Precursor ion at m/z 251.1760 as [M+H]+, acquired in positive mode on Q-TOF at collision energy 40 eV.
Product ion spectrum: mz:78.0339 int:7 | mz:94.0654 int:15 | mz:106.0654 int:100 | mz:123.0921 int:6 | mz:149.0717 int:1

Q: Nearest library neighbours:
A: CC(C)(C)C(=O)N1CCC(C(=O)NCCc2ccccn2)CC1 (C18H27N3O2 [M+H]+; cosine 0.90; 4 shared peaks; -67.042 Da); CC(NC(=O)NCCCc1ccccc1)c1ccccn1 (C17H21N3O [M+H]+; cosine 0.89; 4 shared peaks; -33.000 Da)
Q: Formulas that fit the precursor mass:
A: C7H22N8S (-0.4 ppm), C11H23FN2O3 (-2.2 ppm), C14H22N2O2 (+2.4 ppm), C13H27ClO2 (-4.9 ppm), C9H23ClN6 (+5.8 ppm); 7 CHNOPSFCl formulas within 10 ppm
Q: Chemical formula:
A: C14H22N2O2
Q: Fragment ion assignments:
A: 106.0654 C7H8N+, 94.0654 C6H8N+, 78.0339 C5H4N+
Q: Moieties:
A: amide, alcohol, pyridine
Q: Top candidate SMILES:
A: CCC(C)(C)C(O)C(=O)NCCc1ccccn1
